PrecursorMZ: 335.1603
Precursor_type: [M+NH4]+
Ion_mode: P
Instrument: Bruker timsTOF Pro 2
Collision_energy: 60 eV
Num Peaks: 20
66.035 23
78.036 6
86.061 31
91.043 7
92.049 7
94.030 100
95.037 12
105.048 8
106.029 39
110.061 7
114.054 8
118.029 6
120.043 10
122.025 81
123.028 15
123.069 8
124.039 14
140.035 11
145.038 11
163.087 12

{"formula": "C17H19NO5", "smiles": "CCc1oc(C(=O)Nc2cc(COC)cc(C(=O)O)c2)cc1C", "name": "3-(5-ethyl-4-methylfuran-2-amido)-5-(methoxymethyl)benzoic acid"}
